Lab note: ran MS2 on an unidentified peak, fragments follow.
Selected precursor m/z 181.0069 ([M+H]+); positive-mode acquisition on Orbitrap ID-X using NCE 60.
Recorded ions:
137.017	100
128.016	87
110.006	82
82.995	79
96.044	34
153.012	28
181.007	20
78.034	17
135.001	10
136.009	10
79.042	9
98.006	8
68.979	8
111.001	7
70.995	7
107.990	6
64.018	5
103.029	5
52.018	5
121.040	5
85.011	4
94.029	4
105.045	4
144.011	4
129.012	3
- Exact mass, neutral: 179.9993
- Ion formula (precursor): C7H5N2O2S+
- What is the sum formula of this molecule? C7H4N2O2S
- Suggested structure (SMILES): O=C(O)c1ccnc2ncsc12
